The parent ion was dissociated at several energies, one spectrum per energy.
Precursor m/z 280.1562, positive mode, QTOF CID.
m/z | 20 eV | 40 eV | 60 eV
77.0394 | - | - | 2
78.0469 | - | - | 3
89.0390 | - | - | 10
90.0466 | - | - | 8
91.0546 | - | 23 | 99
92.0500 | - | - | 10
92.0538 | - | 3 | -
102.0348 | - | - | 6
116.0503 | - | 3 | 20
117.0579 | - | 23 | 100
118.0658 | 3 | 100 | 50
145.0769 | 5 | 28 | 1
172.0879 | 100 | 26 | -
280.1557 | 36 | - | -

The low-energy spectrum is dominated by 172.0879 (C10H10N3+), the high-energy spectrum by 117.0579 (C8H7N+).
ADDUCT: [M+H]+
FORMULA: C16H17N5
SMILES: Cc1cccc(NCc2ccc(-n3cncn3)c(C)c2)n1
NAME: 6-methyl-N-{[3-methyl-4-(1H-1,2,4-triazol-1-yl)phenyl]methyl}pyridin-2-amine
